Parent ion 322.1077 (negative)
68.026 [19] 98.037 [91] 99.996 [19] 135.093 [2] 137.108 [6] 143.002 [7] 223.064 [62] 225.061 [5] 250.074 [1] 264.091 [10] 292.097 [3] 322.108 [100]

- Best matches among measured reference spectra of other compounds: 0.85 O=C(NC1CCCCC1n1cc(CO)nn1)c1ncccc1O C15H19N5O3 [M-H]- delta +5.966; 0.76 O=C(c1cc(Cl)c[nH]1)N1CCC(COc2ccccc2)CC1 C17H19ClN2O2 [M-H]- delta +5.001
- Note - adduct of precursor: [M-H]-
- Which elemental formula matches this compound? C14H18ClN5O2
- Structure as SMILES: O=C(NC1CCCCC1n1cc(CO)nn1)c1cc(Cl)c[nH]1
- MS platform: Bruker timsTOF Pro 2
- CE: stepped 20/40/60 eV
- CCS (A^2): 173.1
